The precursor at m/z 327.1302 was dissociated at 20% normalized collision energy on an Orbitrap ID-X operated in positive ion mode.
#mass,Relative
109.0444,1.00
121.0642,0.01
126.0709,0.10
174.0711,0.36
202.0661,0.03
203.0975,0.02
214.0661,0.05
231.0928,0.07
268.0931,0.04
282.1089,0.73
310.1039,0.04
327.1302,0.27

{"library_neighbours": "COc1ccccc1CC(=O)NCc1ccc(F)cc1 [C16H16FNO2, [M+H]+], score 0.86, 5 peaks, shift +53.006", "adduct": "[M+H]+", "neutral_mass": "326.1231", "candidate_formulas": "C19H16F2N2O (-0.4 ppm), C16H23ClN2OS (+2.9 ppm), C14H16F6N2 (+3.5 ppm), C14H25ClFO3P (+4.7 ppm), C8H18F4N4O5 (+4.9 ppm); 29 CHNOPSFCl formulas within 5 ppm", "formula": "C19H16F2N2O", "fragments": "174.0711 C11H9FN+; 126.0709 C7H9FN+; 109.0444 C7H6F+", "rdbe": "12", "smiles": "O=C(Cc1cccn1-c1ccc(F)cc1)NCc1ccc(F)cc1", "name": "2-[1-(4-FLUOROPHENYL)-1H-PYRROL-2-YL]-N-[(4-FLUOROPHENYL)METHYL]ACETAMIDE"}
